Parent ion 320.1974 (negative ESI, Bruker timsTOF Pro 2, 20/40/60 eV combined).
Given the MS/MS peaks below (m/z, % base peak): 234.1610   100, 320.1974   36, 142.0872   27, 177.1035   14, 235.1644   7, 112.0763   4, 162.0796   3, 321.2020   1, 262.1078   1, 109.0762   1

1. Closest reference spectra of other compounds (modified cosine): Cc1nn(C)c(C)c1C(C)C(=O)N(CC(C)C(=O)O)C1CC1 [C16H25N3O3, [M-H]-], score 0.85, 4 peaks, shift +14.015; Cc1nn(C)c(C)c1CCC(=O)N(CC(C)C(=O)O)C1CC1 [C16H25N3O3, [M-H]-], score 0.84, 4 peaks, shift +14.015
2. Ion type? [M-H]-
3. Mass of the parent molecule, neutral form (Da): 321.2052
4. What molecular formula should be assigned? C17H27N3O3
5. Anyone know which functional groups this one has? carboxylic acid, amide, pyrazole
6. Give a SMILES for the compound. CC(Cc1c(C)nn(C)c1C)C(=O)N(CC(C)C(=O)O)C1CC1
7. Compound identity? 3-{N-cyclopropyl-2-[(1,3,5-trimethyl-1H-pyrazol-4-yl)methyl]propanamido}-2-methylpropanoic acid
